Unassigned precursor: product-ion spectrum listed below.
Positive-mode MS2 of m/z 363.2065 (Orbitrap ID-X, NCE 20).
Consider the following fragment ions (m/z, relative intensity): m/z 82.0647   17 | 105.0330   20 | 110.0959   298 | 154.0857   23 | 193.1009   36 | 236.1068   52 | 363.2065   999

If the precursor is [M+H]+, then M = 363.2065 - 1.0073 = 362.1992 Da.
Against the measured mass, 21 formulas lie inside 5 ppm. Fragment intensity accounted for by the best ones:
C13H24F2N8O2 +0.5 ppm, 100%
C23H26N2O2 -0.6 ppm, 100%
C14H28FN6O2P -0.9 ppm, 100%
Equal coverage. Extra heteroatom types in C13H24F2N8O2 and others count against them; C23H26N2O2 stands (-0.6 ppm, RDBE 12).
Assign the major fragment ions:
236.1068 C16H14NO+, loss of C7H13NO
193.1009 C15H13+, loss of C8H14N2O2
110.0959 C7H12N+, loss of C16H15NO2
Parts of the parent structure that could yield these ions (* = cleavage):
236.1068 *C(=O)N1CCc2ccccc2C1c1ccccc1
193.1009 *CCc1ccccc1C(*)c1ccccc1
110.0959 *C1CN2CCC1CC2
The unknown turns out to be Solifenacin; its formula is C23H26N2O2 and its SMILES is c1cccc(C2c3ccccc3CCN2C(=O)OC2CN3CCC2CC3)c1.
Class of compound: Organoheterocyclic compounds > Tetrahydroisoquinolines > 1-phenyltetrahydroisoquinolines
